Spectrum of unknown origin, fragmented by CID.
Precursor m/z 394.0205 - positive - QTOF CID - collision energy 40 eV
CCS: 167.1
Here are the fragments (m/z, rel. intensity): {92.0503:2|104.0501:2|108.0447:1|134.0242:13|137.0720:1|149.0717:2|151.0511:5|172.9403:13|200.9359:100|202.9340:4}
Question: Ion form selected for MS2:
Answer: [M+H]+
Question: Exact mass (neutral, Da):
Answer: 393.0124
Question: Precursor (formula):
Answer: C16H14BrFN3O3+
Question: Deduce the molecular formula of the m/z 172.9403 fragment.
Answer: C6H3BrF+
Question: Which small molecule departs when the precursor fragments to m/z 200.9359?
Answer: C9H11N3O2
Question: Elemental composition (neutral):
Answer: C16H13BrFN3O3
Question: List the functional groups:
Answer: amide, benzene ring, pyrrolidine, aryl fluoride, aryl bromide
Question: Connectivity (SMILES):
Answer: c1c(F)ccc(Br)c1C(=O)N1CC2CC1C2c1ocnc1C(N)=O
Question: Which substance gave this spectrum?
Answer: 5-[2-(2-bromo-5-fluorobenzoyl)-2-azabicyclo[2.1.1]hexan-5-yl]-1,3-oxazole-4-carboxamide
